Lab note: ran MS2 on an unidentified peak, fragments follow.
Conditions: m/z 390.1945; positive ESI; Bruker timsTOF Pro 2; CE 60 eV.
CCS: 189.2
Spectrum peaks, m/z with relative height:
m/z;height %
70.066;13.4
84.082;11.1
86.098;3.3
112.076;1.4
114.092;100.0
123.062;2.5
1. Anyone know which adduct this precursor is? [M+H]+
2. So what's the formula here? C19H24FN5O3
3. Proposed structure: O=C(Nc1ccn(CCN2CCOCC2)n1)N1CCOc2cc(F)ccc2C1
